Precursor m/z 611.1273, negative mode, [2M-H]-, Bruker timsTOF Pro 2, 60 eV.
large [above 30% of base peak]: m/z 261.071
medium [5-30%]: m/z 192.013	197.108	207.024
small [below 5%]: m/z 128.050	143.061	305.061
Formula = C14H14N2O4S
Precursor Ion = C28H27N4O8S2-
Smiles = O=C(O)C1CCN(S(=O)(=O)c2cccc3cnccc23)C1
